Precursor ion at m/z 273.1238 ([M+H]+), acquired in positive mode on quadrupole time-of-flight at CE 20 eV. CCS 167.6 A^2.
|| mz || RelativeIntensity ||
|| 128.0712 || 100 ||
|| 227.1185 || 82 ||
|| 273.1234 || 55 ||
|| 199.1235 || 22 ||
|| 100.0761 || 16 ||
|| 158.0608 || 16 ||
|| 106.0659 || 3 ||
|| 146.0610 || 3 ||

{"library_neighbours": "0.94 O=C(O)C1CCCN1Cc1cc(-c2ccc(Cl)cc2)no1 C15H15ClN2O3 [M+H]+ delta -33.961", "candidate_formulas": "C7H18ClFN6O2 (+0.5 ppm), C15H16N2O3 (+1.6 ppm), C11H20F3O2P (+4.5 ppm), C14H21ClO3 (-5.1 ppm), C9H17N6O2P (+5.4 ppm); 27 CHNOPSFCl formulas within 10 ppm", "formula": "C15H16N2O3", "precursor_ion": "C15H17N2O3+", "fragments": "227.1185 C14H15N2O+; 199.1235 C13H15N2+; 158.0608 C10H8NO+; 128.0712 C6H10NO2+; 100.0761 C5H10NO+", "neutral_losses": "CH2O2 (formic acid (or H2O + CO)) to 227.1185", "smiles": "c1(-c2cc(CN3CCCC3C(=O)O)on2)ccccc1"}
